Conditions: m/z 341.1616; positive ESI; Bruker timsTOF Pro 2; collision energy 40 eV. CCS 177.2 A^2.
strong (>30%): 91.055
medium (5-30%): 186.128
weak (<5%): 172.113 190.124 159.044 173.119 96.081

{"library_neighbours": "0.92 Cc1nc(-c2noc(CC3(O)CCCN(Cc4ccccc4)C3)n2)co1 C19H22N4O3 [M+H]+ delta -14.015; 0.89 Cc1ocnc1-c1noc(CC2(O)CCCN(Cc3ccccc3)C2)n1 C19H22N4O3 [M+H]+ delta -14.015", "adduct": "[M+H]+", "neutral_mass": "340.1535", "formula": "C18H20N4O3", "smiles": "OC1(Cc2nc(-c3ccon3)no2)CCCN(Cc2ccccc2)C1"}
